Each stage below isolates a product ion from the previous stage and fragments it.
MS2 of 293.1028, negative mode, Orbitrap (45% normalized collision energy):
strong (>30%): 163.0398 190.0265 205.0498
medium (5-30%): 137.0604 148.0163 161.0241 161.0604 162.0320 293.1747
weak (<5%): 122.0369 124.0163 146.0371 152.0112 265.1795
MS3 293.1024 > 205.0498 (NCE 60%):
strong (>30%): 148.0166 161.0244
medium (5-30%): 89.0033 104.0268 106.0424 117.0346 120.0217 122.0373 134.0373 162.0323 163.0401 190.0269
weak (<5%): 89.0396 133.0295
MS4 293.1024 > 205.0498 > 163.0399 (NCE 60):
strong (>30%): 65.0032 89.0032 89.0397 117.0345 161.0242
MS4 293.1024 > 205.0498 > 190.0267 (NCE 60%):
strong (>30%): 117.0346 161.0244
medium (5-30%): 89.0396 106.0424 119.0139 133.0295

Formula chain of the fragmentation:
C15H17O6- -(C4H8O2)-> C11H9O4- -(C2H2O)-> C9H7O3-
C15H17O6- -(C4H8O2)-> C11H9O4- -(CH3)-> C10H6O4-
Anyone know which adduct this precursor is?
[M-H]-
Chemical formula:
C15H18O6
Structure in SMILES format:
COc1cc(O)c2c(=O)oc(CC(O)CC(C)O)cc2c1
What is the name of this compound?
3-(2,4-dihydroxypentyl)-8-hydroxy-6-methoxyisochromen-1-one
